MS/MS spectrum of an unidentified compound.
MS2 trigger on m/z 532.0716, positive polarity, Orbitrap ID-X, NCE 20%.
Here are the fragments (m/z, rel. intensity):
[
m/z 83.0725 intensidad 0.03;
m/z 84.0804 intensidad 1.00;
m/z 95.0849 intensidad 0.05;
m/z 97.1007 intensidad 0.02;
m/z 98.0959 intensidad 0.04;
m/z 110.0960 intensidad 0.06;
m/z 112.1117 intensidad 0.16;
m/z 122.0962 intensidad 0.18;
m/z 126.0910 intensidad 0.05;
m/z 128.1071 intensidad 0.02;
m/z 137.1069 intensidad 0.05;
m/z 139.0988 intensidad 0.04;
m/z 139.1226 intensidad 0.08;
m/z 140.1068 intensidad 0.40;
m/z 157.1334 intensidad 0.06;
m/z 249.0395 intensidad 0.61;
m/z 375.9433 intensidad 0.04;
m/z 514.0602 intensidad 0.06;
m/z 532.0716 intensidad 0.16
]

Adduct [M+H]+ -> M = 532.0716 - 1.0073 = 531.0643 Da
Elemental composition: C21H21F3IN3O2, +2.4 ppm, RDBE 11.
Given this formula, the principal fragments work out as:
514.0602 C21H20F3IN3O+, loss of water (H2O)
249.0395 C13H6F3NO+, loss of C8H16IN2O
140.1068 C8H14NO+, loss of C13H8F3IN2O
139.1226 C8H15N2+, loss of C13H7F3INO2
122.0962 C8H12N+, loss of C13H10F3IN2O2
112.1117 C7H14N+, loss of C14H8F3IN2O2
84.0804 C5H10N+, loss of C16H12F3IN2O2; tetrahydropyridinium (piperidine type)
Annotated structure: Cobimetinib (C21H21F3IN3O2), O=C(c1ccc(F)c(F)c1Nc1ccc(I)cc1F)N1CC(O)(C2CCCCN2)C1
So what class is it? Benzenoids > Benzene and substituted derivatives > Benzoic acids and derivatives
